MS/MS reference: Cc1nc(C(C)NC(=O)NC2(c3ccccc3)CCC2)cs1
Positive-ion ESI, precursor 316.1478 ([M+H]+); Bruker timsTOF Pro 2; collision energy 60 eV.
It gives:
126.0378 ... 100% C6H8NS+, 85.0111 ... 55%, 91.0546 ... 44% C7H7+, 103.0548 ... 34% C8H7+, 116.0624 ... 9% C9H8+, 77.0392 ... 8% C6H5+
131.0859 ... 6% C10H11+, 129.0703 ... 4% C10H9+, 115.0548 ... 4% C9H7+
